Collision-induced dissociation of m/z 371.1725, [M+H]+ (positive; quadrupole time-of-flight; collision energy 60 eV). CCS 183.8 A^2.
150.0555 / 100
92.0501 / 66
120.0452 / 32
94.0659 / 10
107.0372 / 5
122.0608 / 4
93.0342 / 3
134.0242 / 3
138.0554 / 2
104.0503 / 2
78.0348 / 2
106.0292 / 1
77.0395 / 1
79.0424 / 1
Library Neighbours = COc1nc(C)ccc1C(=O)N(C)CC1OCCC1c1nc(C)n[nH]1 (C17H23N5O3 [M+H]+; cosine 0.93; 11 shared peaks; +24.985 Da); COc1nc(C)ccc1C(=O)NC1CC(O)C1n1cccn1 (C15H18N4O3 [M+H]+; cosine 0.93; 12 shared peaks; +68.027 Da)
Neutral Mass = 370.1641
Formula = C19H22N4O4
Fragments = 150.0555 C8H8NO2+, 134.0242 C7H4NO2+, 122.0608 C7H8NO+, 120.0452 C7H6NO+, 94.0659 C6H8N+, 93.0342 C6H5O+, 92.0501 C6H6N+
Rdbe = 11
Smiles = COc1nc(C)ccc1C(=O)N1CC2CC1C2c1ocnc1C(=O)N(C)C
